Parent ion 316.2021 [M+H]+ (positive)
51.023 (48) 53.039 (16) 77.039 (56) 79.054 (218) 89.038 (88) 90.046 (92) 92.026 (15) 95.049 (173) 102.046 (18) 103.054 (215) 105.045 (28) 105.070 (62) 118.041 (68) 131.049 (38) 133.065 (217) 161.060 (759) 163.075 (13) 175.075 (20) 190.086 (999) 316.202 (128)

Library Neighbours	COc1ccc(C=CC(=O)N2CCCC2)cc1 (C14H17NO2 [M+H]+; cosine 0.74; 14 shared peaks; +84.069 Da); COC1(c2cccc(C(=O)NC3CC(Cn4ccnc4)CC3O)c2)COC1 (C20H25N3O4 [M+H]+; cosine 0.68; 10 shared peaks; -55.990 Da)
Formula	C18H25N3O2
Diagnostic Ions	77.039 = phenyl
Smiles	COc1ccc(C(=O)N2CC3CCCC3(N)C2)c2c1CNCC2
Instrument	Orbitrap ID-X, MSn scans merged into one pseudo-MS2
Collision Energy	NCE 20/30/40/60 merged
